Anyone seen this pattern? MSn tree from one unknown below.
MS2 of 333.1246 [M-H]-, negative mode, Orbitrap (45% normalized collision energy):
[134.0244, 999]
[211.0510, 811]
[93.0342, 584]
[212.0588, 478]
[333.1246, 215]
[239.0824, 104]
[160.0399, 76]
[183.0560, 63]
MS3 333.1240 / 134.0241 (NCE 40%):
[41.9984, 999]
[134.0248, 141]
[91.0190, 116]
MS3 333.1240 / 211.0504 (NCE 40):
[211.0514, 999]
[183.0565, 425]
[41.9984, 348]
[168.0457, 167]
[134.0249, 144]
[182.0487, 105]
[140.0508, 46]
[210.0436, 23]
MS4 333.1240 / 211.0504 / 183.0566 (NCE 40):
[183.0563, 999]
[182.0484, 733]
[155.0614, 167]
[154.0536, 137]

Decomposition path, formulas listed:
C20H17N2O3-, minus C13H13NO gives C7H4NO2-
C20H17N2O3-, minus C8H10O gives C12H7N2O2-, minus CO gives C11H7N2O-
1. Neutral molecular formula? C20H18N2O3
2. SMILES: O=C(Nc1cccc(OCCOc2ccccc2)c1)c1cccnc1
